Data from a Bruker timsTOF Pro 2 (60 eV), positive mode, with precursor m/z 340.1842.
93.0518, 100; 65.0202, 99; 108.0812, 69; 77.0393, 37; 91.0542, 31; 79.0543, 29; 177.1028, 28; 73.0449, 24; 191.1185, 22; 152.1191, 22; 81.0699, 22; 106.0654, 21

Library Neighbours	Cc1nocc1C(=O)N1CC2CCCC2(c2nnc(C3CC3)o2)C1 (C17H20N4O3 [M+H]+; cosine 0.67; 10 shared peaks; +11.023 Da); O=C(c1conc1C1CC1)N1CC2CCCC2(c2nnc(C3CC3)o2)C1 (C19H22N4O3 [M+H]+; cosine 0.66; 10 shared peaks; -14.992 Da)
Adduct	[M+H]+
Candidate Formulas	C12H29N5O2S2 (+1.9 ppm), C17H23F2N3O2 (+3.2 ppm), C13H30N3O3PS (+7.0 ppm), C17H29N3S2 (-9.9 ppm); 31 CHNOPSFCl formulas within 10 ppm
Formula	C17H23F2N3O2
Fragments	177.1028 C10H13N2O+; 108.0812 C7H10N+; 106.0654 C7H8N+; 93.0518 C4H7F2+; 91.0542 C7H7+; 81.0699 C6H9+; 79.0543 C6H7+; 73.0449 C4H6F+
Smiles	CC(C)(C(=O)N1CC2CCCC2(c2nnc(C3CC3)o2)C1)C(F)F
